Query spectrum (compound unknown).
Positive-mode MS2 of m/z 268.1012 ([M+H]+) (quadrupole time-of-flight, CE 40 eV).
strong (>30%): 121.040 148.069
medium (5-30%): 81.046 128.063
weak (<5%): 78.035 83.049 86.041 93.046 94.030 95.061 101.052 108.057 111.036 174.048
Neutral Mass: 267.0932
Fragments: 148.069 C5H8F2N3+; 121.040 C6H5N2O+
Formula: C11H11F2N5O
Groups: urea, pyridine, pyrazole
Smiles: n1(CC(F)F)ccc(NC(=O)Nc2cccnc2)n1
